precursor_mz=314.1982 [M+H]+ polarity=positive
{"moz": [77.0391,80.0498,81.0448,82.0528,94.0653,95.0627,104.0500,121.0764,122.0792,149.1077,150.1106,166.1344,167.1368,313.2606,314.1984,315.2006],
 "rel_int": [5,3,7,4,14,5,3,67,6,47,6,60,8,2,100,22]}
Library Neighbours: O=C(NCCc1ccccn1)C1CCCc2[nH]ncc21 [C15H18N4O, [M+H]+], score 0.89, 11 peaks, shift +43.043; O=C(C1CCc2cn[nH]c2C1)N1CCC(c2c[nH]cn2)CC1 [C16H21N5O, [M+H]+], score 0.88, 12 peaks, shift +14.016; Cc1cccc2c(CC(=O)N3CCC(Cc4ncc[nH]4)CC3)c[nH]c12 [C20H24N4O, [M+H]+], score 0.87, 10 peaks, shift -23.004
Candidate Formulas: C14H24FN5O2 (-1.5 ppm), C17H23N5O (+2.1 ppm), C11H25F2N5O3 (-5.2 ppm), C14H29F2NO2S (+7.1 ppm), C10H28N5O4P (+9.7 ppm); 17 CHNOPSFCl formulas within 10 ppm
Formula: C17H23N5O
Fragments: 166.1344 C9H16N3+; 149.1077 C9H13N2+; 121.0764 C7H9N2+; 94.0653 C6H8N+; 81.0448 C4H5N2+
Name: 5-{4-[(1H-imidazol-2-yl)methyl]piperidine-1-carbonyl}-4,5,6,7-tetrahydro-1H-indazole
Smiles: O=C(C1CCc2[nH]ncc2C1)N1CCC(Cc2ncc[nH]2)CC1
Instrument: Bruker timsTOF Pro 2
Collision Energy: 20/40/60 eV combined
Ccs: 176.9
